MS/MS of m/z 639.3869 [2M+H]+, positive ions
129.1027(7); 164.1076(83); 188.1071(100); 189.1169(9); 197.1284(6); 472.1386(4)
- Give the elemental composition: C17H25N3O3
- Major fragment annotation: 197.1284 C10H17N2O2+, 188.1071 C12H14NO+, 164.1076 C10H14NO+, 129.1027 C6H13N2O+
- Give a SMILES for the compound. CCC(C)C(NC(N)=O)C(=O)N1Cc2ccccc2OCC1C
- Which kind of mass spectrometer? Bruker timsTOF Pro 2
- Which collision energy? 60 eV
- Collision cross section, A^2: 233.3
